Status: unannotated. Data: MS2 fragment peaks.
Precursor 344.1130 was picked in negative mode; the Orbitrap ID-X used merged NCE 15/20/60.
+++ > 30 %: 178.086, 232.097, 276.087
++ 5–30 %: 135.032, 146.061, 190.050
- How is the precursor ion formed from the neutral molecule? [M-H]-
- Give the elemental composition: C18H19NO6
- Structural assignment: CCCOC(=O)c1ccc(NC(=O)C2C3C=CC(O3)C2C(=O)O)cc1
